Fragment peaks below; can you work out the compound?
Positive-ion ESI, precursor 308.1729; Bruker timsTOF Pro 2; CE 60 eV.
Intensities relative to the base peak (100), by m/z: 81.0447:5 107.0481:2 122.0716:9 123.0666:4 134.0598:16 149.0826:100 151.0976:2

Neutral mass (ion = [M+H]+): 308.1729 - 1.0073 = 307.1656 Da.
Taking C14H21N5O3 from the 16 candidates at 10 ppm (+3.9 ppm error, RDBE 7).
Product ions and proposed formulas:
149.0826 C7H9N4+, loss of C7H13NO3
123.0666 C5H7N4+, loss of C9H15NO3
Give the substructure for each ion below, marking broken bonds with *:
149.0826 *c1n[nH]c2c1c(CC)nn2C
123.0666 *c1n[nH]c2c1c(*)nn2C
We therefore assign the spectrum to CCc1nn(C)c2[nH]nc(NC(=O)C(C(=O)O)C(C)(C)C)c12, a compound of formula C14H21N5O3.
